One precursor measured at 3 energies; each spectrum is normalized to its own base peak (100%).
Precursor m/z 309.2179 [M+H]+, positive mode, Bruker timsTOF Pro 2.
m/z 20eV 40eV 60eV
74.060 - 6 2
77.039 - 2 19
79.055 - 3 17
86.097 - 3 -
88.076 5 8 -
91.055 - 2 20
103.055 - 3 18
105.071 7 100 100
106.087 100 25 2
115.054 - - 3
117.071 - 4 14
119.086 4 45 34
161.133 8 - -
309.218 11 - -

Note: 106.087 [C4H12NO2+] is the top peak at low CE, replaced by 105.071 [C8H9+] once the energy is high.
Formula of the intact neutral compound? C17H28N2O3
What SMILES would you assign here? COCC(O)CNC(=O)NC(c1ccccc1C)C(C)(C)C
